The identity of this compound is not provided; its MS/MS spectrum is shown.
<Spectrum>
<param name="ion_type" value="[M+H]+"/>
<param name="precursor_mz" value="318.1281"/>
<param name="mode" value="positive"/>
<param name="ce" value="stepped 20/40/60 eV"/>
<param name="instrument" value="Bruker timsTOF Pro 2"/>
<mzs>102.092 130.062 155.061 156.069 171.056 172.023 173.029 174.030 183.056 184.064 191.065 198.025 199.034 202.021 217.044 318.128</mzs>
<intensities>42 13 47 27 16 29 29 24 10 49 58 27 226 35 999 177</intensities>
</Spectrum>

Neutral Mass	317.1198
Precursor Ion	C16H20N3O2S+
Fragments	217.044 C11H9N2OS+; 199.034 C11H7N2S+; 191.065 C10H11N2S+
Formula	C16H19N3O2S
Rdbe	9
Groups	alcohol, urea, pyridine, thiophene
Smiles	Cc1cc(-c2ncccc2NC(=O)N(CCO)C2CC2)cs1
